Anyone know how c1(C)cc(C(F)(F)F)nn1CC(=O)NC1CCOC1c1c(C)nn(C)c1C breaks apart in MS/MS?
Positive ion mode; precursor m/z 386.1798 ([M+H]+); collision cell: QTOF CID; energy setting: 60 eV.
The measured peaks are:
ProductMz = 109.0771 111.0925 113.0517 115.0361 123.0922 134.0222 143.0425 163.0484
Abund = 4 25 7 9 20 10 8 100
ann = - [C6H11N2+] - - - [C5H3F3N+] - [C6H6F3N2+]
